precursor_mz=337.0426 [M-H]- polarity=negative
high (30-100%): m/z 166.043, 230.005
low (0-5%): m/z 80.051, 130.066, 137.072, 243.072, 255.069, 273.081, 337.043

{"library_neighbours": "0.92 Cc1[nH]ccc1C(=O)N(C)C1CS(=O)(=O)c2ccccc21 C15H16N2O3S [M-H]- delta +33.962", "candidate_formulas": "C10H12F2N4O5S (+0.7 ppm), C15H15ClN2O3S (+2.0 ppm), C11H11FN8S2 (-9.9 ppm); 126 CHNOPSFCl formulas within 10 ppm", "formula": "C15H15ClN2O3S", "fragments": "230.005 C9H9ClNO2S-; 166.043 C9H9ClN-; 130.066 C9H8N-; 80.051 C5H6N-", "groups": "amide; sulfone; benzene ring; aryl chloride", "smiles": "Cc1[nH]ccc1C(=O)N(C)C1CS(=O)(=O)c2ccc(Cl)cc21", "instrument": "Bruker timsTOF Pro 2", "collision_energy": "20/40/60 eV combined", "ccs": "176.8"}
